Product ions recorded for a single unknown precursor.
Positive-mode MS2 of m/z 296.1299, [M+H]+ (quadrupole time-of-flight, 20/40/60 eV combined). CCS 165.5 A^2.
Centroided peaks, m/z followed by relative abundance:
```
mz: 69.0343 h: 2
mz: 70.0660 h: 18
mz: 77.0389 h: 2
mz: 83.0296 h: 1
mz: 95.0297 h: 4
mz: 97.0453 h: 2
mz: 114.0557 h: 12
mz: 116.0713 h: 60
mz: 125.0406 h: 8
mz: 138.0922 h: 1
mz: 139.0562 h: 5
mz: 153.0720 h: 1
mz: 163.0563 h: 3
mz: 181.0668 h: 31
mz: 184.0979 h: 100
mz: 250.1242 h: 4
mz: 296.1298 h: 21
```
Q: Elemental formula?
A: C15H18FNO4
Q: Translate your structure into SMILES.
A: C1CCC(C(=O)O)N1C(=O)CCCOc1ccccc1F
